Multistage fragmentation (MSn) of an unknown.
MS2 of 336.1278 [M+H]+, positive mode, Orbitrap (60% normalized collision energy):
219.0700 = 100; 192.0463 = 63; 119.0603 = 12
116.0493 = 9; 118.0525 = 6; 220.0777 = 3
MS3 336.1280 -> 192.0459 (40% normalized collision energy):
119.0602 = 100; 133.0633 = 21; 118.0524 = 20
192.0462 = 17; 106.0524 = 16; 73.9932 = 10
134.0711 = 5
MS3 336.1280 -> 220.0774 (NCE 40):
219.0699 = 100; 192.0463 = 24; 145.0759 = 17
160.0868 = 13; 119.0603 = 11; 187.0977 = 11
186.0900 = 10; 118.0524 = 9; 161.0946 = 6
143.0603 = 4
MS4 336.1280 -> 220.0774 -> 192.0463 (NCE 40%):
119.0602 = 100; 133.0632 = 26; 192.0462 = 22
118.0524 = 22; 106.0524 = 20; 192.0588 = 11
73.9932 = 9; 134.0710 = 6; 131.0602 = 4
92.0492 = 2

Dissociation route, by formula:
C18H18N5S+ -(C10H10N)-> C8H8N4S+
C18H18N5S+ -(C8H6N)-> C10H12N4S+ -(C2H4)-> C8H8N4S+
1. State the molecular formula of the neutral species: C18H17N5S
2. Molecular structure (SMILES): CCn1c(SCc2ccccc2C#N)nnc1-c1ccc(N)cc1
